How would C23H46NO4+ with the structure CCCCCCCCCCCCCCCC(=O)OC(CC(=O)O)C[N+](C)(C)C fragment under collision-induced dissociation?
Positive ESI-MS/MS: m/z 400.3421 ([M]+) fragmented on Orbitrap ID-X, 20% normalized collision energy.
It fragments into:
BEGIN PEAKS
* 60.0806(64) (C3H10N+)
* 85.0282(275) (C4H5O2+)
* 239.2372(22) (C16H31O+)
* 341.2686(97) (C20H37O4+)
* 400.3421(1000) (C23H46NO4+)
END PEAKS
